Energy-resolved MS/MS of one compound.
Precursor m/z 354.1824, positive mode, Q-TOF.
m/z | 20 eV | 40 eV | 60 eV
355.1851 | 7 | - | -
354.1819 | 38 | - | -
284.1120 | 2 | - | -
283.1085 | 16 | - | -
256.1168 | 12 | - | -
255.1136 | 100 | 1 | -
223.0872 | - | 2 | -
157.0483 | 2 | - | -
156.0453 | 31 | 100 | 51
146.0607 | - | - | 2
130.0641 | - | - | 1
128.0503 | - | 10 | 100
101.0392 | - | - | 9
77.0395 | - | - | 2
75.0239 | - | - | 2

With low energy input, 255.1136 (C15H15N2O2+) is the prominent product ion; with high energy input, 128.0503 (C9H6N+) is.
ADDUCT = [M+H]+
FORMULA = C20H23N3O3
SMILES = c12cnccc1cccc2C(=O)N1CC(OC)CC1C(=O)N1CCCC1
NAME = 8-[(2S,4S)-4-methoxy-2-(pyrrolidine-1-carbonyl)pyrrolidine-1-carbonyl]isoquinoline
